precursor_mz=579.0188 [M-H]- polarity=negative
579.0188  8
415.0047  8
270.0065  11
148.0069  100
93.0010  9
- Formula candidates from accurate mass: C32H14F2O5S2 (+1.7 ppm), C23H18Cl2F4N2O5S (+1.9 ppm), C18H17F5N2O10S2 (+2.8 ppm); 490 CHNOPSFCl formulas within 5 ppm
- Proposed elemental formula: C23H18Cl2F4N2O5S
- Which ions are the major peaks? 148.0069 C4H6NO3S-, 93.0010 C2H5O2S-
- What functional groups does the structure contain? amide; sulfone; benzene ring; trifluoromethyl; aryl fluoride; aryl chloride
- Compound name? Sarolaner
- Predicted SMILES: C(C(=O)N1CC2(C1)OCc1cc(C3=NOC(c4cc(Cl)c(F)c(Cl)c4)(C(F)(F)F)C3)ccc12)S(C)(=O)=O
- Instrument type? Orbitrap ID-X
- Energy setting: NCE 30%
